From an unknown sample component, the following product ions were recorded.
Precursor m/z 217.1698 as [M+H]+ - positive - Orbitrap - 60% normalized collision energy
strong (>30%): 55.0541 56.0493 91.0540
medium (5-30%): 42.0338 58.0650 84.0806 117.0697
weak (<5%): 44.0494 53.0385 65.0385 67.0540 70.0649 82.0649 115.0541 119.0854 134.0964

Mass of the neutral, [M+H]+ basis: 217.1698 - 1.0073 = 216.1625 Da
Searching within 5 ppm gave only C14H20N2 (-0.6 ppm, RDBE 6), so the assignment is unambiguous.
Annotated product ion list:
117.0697 C9H9+, loss of C5H12N2
91.0540 C7H7+, loss of C7H14N2; benzyl/tropylium
84.0806 C5H10N+, loss of C9H11N; tetrahydropyridinium (piperidine type)
58.0650 C3H8N+, loss of C11H13N
56.0493 C3H6N+, loss of C11H15N
55.0541 C4H7+, loss of C10H14N2
42.0338 C2H4N+, loss of C12H17N
Proposed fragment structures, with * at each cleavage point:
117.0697 *C1CC1c1ccccc1
91.0540 *C(*)c1ccccc1
84.0806 *C1CCNCC1
Our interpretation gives GSK-LSD1 (C14H20N2): c1ccc(C2CC2NC2CCNCC2)cc1
